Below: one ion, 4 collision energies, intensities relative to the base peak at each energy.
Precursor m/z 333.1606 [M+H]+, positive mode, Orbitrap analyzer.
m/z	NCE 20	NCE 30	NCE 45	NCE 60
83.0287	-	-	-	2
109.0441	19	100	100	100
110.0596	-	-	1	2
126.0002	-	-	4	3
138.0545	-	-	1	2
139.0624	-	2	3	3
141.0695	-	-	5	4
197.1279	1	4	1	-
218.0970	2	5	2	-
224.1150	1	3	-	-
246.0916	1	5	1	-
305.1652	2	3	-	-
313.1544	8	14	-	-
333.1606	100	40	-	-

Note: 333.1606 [C18H22FN2O3+] is the top peak at low CE, replaced by 109.0441 [C7H6F+] once the energy is high.
Question: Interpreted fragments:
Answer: 313.1544 C18H21N2O3+, 109.0441 C7H6F+
Question: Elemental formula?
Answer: C18H21FN2O3
Question: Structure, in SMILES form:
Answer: Cc1cc(=O)c(OCc2ccccc2F)cn1CC(=O)NC(C)C
